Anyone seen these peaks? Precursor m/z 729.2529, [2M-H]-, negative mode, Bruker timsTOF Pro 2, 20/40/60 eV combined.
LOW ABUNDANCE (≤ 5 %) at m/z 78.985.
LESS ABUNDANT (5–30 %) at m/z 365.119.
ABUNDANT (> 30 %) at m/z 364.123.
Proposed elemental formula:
C18H23NO5S
Can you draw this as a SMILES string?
CS(=O)(=O)Cc1ccc(C(=O)N2C(C(=O)O)CC3CCCCC32)cc1
